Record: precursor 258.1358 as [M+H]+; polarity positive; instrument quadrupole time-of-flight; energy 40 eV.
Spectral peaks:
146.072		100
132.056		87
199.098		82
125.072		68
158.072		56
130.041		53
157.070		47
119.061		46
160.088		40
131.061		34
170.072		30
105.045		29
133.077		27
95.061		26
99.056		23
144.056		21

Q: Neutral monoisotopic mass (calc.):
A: 257.1277
Q: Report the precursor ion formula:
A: C13H16N5O+
Q: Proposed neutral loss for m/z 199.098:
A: C2H5NO
Q: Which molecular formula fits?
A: C13H15N5O
Q: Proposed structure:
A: N1(C)CC2CN(c3cnccc3C#N)CCN2C1=O
